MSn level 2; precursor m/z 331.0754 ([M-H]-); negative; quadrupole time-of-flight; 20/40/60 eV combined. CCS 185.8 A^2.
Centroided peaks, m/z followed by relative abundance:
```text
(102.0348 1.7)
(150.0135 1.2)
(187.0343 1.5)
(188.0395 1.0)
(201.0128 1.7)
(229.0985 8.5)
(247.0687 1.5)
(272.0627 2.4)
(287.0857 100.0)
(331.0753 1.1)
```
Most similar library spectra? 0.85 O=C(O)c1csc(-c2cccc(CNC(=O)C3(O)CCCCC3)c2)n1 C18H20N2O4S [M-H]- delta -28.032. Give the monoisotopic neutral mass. 332.0831. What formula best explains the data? C16H16N2O4S. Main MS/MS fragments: 287.0857 C15H15N2O2S-. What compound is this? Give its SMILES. O=C(O)c1csc(-c2cccc(CNC(=O)C3CCCO3)c2)n1.
